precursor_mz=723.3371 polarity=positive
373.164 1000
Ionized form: [2M+Na]+. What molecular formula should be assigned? C20H22N4O2. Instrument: Bruker timsTOF Pro 2. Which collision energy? 40 eV. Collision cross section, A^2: 272.5.
